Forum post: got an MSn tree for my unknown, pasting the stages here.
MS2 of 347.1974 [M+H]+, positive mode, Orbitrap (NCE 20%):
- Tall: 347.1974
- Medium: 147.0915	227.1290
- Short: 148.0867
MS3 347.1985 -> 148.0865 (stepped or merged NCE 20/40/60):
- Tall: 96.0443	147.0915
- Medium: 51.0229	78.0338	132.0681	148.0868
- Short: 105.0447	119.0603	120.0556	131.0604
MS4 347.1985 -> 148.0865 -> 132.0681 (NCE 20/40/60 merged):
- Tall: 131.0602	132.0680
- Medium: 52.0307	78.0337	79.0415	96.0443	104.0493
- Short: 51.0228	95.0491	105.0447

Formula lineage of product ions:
C20H23N6+ -(C12H13N3)-> C8H10N3+ -(H2N)-> C8H8N2+
1. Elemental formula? C20H22N6
2. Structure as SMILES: Cc1nnc(-c2cccc(C)c2)nc1N1CCN(c2ccccn2)CC1
3. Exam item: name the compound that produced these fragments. 6-METHYL-3-(3-METHYLPHENYL)-5-[4-(PYRIDIN-2-YL)PIPERAZIN-1-YL]-1,2,4-TRIAZINE
